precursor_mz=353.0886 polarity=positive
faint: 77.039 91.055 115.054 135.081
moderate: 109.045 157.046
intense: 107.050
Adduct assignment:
[M+H]+
So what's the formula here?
C15H14F2N4O2S
Major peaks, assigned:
157.046 C8H7F2O+, 109.045 C7H6F+, 107.050 C7H7O+
In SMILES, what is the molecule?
CCC(Nc1nnc(-c2ccon2)s1)c1ccc(OC(F)F)cc1
Instrument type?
Bruker timsTOF Pro 2
Which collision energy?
60 eV
CCS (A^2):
179.2
